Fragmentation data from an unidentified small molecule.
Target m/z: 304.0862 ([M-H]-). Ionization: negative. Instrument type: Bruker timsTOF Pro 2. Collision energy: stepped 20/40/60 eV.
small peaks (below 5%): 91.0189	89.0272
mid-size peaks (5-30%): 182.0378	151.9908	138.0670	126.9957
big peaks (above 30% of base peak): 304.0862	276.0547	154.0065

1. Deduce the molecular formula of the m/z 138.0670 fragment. C6H8N3O-
2. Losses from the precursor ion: C2H4 (ethylene) to 276.0547
3. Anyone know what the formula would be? C15H16ClN3O2
4. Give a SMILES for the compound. Cc1cnn(CC(=O)NC2CCOc3c(Cl)cccc32)c1
